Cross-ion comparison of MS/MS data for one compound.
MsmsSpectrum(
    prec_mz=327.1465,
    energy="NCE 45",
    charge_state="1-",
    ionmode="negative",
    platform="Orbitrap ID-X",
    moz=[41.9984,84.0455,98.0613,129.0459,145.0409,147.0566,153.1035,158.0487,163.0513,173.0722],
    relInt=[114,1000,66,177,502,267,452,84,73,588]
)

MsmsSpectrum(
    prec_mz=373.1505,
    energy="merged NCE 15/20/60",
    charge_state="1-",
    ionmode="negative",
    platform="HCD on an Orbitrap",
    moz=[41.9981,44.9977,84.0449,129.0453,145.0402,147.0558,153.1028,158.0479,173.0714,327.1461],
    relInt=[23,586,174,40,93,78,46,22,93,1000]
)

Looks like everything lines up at 328.1538 from 327.1465 as [M-H]-; 328.1523 from 373.1505 as [M+HCOO]- neutral.
Formula	C17H20N4O3
Fragments	from the [M-H]- precursor, 173.0722 C10H9N2O-; 153.1035 C8H13N2O-; 147.0566 C8H7N2O-; 145.0409 C8H5N2O-; 84.0455 C4H6NO-
Smiles	C1CC1C(=O)N1CCN(C(=O)C2CC(=O)Nc3ncccc32)CC1
